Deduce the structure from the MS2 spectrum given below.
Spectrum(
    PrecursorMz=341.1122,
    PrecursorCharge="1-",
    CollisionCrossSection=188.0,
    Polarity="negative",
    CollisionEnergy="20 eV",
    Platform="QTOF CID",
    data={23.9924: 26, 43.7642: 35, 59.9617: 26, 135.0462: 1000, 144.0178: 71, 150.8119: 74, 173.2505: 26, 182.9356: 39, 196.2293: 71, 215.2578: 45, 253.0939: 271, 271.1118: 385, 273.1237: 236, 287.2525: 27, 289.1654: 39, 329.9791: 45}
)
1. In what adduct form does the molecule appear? [M-H]-
2. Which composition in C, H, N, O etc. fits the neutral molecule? C16H17F3N2O3
3. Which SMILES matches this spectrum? Cc1ccc(-c2cnc(CCC(=O)NCC(O)C(F)(F)F)o2)cc1
